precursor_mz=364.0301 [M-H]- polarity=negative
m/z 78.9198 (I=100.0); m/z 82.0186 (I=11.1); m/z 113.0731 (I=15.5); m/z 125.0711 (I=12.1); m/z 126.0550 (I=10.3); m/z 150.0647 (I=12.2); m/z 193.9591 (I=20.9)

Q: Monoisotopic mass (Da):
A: 365.0375
Q: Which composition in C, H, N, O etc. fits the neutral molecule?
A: C15H16BrN3O3
Q: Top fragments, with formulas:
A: 150.0647 C7H8N3O-; 126.0550 C6H8NO2-; 82.0186 C3H2N2O-; 78.9198 Br-
Q: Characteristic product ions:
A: 78.9198 = bromide
Q: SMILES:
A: c1ccc(Br)cc1Cc1noc(CN2CCCC2C(=O)O)n1
Q: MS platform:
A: Bruker timsTOF Pro 2
Q: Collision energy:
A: 40 eV
Q: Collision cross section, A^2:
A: 181.4
